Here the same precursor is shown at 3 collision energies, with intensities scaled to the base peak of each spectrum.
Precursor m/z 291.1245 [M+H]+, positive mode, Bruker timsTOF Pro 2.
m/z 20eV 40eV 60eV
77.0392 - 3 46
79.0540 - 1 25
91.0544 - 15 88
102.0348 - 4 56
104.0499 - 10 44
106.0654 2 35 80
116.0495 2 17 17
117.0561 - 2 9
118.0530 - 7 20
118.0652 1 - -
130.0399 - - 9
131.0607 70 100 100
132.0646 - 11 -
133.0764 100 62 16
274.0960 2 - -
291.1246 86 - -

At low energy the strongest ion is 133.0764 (C8H9N2+), but at high energy 131.0607 (C8H7N2+) outgrows it.
Fragments: 133.0764 C8H9N2+; 131.0607 C8H7N2+; 118.0530 C7H6N2+; 116.0495 C8H6N+; 106.0654 C7H8N+; 104.0499 C7H6N+; 102.0348 C7H4N+; 91.0544 C7H7+
Formula: C17H14N4O
Smiles: Cc1ccccc1-c1noc(CNc2cccc(C#N)c2)n1
